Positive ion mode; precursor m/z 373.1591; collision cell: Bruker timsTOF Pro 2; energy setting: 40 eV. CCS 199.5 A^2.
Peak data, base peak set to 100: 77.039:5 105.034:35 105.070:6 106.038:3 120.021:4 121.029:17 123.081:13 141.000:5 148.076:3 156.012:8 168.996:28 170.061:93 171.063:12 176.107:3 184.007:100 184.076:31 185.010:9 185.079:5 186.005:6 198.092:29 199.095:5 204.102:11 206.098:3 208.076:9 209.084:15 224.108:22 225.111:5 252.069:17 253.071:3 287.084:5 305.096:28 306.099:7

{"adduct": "[M+H]+", "formula": "C20H24N2O3S", "fragments": "305.096 C15H17N2O3S+; 224.108 C15H14NO+; 184.007 C7H6NO3S+; 168.996 C7H5O3S+; 105.034 C7H5O+", "smiles": "Cc1cccc(NC(=O)c2cccc(S(=O)(=O)NC3CCCC3)c2)c1C", "name": "3-(cyclopentylsulfamoyl)-N-(2,3-dimethylphenyl)benzamide"}
